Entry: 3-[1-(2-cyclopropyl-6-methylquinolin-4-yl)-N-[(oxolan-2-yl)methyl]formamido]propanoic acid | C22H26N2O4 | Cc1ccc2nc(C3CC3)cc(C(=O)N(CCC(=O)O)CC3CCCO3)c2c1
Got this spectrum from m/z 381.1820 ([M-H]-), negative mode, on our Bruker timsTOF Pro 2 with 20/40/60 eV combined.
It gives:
[182.0969,52%] (C13H12N-), [309.1600,100%] (C19H21N2O2-), [310.1586,3%], [381.1823,20%] (C22H25N2O4-)
